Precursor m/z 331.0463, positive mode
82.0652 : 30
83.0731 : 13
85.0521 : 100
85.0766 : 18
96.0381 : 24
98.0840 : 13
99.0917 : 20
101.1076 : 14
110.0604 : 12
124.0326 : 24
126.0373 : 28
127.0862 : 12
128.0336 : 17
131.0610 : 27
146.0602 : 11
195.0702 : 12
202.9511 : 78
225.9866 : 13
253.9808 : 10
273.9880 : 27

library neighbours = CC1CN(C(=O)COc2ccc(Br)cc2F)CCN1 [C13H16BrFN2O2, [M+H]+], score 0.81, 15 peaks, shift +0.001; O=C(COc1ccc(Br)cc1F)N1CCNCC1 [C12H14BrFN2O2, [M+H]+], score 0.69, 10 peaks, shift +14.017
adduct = [M+H]+
neutral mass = 330.0379
formula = C13H16BrFN2O2
groups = amide; secondary amine; benzene ring; piperazine; aryl fluoride; aryl bromide
smiles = CC1CNCCN1C(=O)COc1ccc(Br)cc1F
instrument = Bruker timsTOF Pro 2
collision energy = 40 eV
ccs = 168.9
